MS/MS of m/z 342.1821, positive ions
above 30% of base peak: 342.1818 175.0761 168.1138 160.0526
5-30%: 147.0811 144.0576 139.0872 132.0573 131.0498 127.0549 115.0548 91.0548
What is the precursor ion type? [M+H]+
Mass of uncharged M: 341.1739
Elemental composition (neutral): C19H23N3O3
Class-specific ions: 91.0548 = benzyl/tropylium
SMILES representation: COc1ccccc1C1CC1C(=O)N1CCCC(c2nc(C)no2)C1
Instrument: Bruker timsTOF Pro 2
Energy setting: 20/40/60 eV combined
Collision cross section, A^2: 178.5
